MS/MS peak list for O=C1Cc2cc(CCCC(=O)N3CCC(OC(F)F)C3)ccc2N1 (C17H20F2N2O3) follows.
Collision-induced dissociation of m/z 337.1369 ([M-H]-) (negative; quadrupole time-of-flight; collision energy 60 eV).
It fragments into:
strong (>30%): 145.0536 [C9H7NO-] 158.0616 [C10H8NO-]
medium (5-30%): 144.0458 [C9H6NO-] 146.0611 [C9H8NO-] 269.1299 [C16H17N2O2-]
weak (<5%): 131.0381 [C8H5NO-] 157.0535 [C10H7NO-] 170.0622 [C8H9FNO2-] 171.0686 [C11H9NO-] 172.0770 [C11H10NO-] 200.0726
